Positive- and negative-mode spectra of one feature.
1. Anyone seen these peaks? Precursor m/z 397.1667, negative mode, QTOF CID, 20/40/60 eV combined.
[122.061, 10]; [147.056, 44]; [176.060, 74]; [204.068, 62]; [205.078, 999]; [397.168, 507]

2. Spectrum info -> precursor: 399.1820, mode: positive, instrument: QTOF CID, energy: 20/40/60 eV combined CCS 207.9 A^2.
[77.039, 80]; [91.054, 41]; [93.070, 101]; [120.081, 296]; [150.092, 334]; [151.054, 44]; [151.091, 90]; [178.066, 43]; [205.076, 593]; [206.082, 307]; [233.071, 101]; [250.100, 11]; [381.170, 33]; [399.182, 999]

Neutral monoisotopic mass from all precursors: 398.1740 from 397.1667 as [M-H]-, 398.1747 from 399.1820 as [M+H]+.
What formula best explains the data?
C24H22N4O2
List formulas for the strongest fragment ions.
from the [M+H]+ precursor, 233.071 C15H9N2O+, 205.076 C14H9N2+, 150.092 C9H12NO+, 120.081 C8H10N+, 77.039 C6H5+
Tentative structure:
COc1c(C)cnc(CNC(=O)c2cc(-c3ccncc3)nc3ccccc23)c1C
